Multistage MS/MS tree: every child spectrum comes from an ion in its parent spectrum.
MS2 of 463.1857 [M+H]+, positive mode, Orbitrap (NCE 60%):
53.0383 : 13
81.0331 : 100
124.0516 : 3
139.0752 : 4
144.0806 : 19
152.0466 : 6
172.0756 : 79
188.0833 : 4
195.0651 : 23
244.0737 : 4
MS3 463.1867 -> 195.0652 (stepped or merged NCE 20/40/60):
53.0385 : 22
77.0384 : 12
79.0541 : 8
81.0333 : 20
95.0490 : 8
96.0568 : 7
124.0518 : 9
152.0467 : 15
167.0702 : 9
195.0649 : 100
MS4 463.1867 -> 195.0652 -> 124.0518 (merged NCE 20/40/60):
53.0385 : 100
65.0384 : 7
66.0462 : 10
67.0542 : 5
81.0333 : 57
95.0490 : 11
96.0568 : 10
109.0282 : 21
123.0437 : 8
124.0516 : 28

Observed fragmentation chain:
C26H27N2O6+ -(C16H16N2O2)-> C10H11O4+ -(C3H3O2)-> C7H8O2+
1. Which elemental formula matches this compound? C26H26N2O6
2. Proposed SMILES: COc1cc(C(=O)N(Cc2ccco2)Cc2cc3ccc(C)cc3[nH]c2=O)cc(OC)c1OC
